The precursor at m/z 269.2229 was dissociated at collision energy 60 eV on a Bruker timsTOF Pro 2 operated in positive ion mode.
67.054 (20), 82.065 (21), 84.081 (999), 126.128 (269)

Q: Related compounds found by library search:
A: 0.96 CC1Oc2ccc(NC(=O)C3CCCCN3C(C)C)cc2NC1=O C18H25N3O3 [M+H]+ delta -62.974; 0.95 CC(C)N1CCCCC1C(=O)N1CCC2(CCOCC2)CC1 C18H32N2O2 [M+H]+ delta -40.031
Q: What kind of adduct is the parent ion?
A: [M+H]+
Q: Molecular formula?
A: C15H28N2O2
Q: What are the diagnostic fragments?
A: 84.081 = tetrahydropyridinium (piperidine type)
Q: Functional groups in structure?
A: amide; methoxy; tertiary amine; piperidine; pyrrolidine
Q: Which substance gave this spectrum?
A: 2-[3-(methoxymethyl)pyrrolidine-1-carbonyl]-1-(propan-2-yl)piperidine
Q: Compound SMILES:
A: COCC1CCN(C(=O)C2CCCCN2C(C)C)C1
